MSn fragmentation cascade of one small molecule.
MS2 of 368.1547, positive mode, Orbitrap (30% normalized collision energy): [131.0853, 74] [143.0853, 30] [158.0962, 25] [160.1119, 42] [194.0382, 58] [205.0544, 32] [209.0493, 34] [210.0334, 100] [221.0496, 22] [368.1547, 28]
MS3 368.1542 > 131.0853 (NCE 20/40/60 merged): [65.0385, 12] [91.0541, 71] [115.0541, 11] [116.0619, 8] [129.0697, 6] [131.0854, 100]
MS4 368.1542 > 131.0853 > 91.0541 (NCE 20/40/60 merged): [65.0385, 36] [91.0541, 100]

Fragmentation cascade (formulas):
C19H22N5OS+ -(C9H11N5OS)-> C10H11+ -(C3H4)-> C7H7+
adduct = [M+H]+
formula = C19H21N5OS
smiles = Cn1cc(-c2nc(C(=O)N3CC(CN)C(c4ccccc4)C3)cs2)cn1
